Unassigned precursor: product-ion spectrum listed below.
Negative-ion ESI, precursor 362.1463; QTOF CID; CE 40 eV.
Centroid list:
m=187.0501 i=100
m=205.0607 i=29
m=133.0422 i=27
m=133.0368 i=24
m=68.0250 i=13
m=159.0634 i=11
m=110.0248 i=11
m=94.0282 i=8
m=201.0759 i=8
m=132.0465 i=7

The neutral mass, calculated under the [M+HCOO]- assumption, is 362.1463 - 44.9982 = 317.1481 Da.
Mass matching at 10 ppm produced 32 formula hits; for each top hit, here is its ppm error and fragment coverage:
C10H20ClN9O +0.5 ppm, 100%
C9H20N9O2P +1.1 ppm, 100%
C15H19N5O3 -2.2 ppm, 100%
C13H18F3N5O +5.5 ppm, 100%
C13H24N3O4P -7.4 ppm, 100%
Candidate C15H19N5O3 preferred (-2.2 ppm, RDBE 9); candidates such as C10H20ClN9O achieve the same coverage only with more heteroatom kinds.
Peak-by-peak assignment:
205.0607 C10H9N2O3-, loss of C6H11N3O2
187.0501 C10H7N2O2-, loss of C6H13N3O3
133.0422 C7H5N2O-, loss of C9H15N3O4
132.0465 C8H6NO-, loss of C8H14N4O4
110.0248 C5H4NO2-, loss of C11H16N4O3
94.0282 C5H4NO-, loss of C11H16N4O4
68.0250 C2H2N3-, loss of C14H18N2O5
Output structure CCOc1ncccc1C(=O)N1CCC(O)(Cn2ccnn2)C1, formula C15H19N5O3.
